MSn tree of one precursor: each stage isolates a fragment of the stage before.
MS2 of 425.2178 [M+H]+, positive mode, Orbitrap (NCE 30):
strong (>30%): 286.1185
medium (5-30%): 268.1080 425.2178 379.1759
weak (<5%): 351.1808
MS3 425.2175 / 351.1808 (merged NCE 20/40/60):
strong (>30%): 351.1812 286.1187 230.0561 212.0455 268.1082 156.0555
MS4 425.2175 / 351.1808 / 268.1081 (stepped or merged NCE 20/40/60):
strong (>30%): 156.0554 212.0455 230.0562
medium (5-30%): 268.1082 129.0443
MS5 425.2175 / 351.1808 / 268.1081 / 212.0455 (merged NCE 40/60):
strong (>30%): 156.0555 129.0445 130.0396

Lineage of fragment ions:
C23H29N4O4+, minus C3H6O2 gives C20H23N4O2+, minus C5H9N gives C15H14N3O2+, minus C4H8 gives C11H6N3O2+
formula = C23H28N4O4
smiles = CCOC(=O)C1CCCN(C(=O)c2cc3c(=O)n(CC(C)C)c4ccccc4n3n2)C1
name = ETHYL 1-[5-(2-METHYLPROPYL)-4-OXO-4H,5H-PYRAZOLO[1,5-A]QUINOXALINE-2-CARBONYL]PIPERIDINE-3-CARBOXYLATE
